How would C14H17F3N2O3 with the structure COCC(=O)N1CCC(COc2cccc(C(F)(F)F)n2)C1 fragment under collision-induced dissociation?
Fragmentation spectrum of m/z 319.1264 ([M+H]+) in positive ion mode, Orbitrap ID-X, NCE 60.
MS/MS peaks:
(42.034,0.12) [C2H4N+] (44.049,0.18) [C2H6N+] (45.033,1.00) [C2H5O+] (55.054,0.12) [C4H7+] (67.054,0.06) [C5H7+] (70.065,0.26) [C4H8N+] (82.065,0.14) [C5H8N+] (84.080,0.28) [C5H10N+] (96.080,0.66) [C6H10N+] (98.096,0.46) [C6H12N+] (164.032,0.14) [C6H5F3NO+]
